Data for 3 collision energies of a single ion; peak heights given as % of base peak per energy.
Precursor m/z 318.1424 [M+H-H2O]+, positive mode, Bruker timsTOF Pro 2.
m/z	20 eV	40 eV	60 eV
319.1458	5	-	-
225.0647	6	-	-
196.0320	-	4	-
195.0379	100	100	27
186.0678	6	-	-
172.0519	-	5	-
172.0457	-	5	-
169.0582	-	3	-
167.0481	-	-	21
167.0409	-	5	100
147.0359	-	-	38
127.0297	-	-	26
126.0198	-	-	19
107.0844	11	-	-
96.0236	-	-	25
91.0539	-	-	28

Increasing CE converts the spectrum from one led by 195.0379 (C9H5F2N2O+) to one led by 167.0409 (C8H5F2N2+).
1. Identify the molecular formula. C17H19F2N3O2
2. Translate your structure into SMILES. O=C(NCC1(C2(O)CCC2)CC1)c1c(C(F)F)nc2ccccn12
